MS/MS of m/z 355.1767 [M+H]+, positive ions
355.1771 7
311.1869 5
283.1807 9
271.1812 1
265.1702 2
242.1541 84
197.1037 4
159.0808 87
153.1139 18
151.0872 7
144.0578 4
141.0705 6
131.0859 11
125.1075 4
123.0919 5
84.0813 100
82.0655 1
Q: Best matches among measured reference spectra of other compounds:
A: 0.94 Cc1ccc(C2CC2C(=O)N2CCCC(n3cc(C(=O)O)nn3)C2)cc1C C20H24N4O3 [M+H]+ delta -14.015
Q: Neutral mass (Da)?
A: 354.1692
Q: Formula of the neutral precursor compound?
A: C19H22N4O3
Q: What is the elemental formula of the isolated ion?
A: C19H23N4O3+
Q: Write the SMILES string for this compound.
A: Cc1cccc(C2CC2C(=O)N2CCCC(n3cc(C(=O)O)nn3)C2)c1
Q: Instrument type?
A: Bruker timsTOF Pro 2
Q: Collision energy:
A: 20 eV
Q: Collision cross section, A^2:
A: 191.5
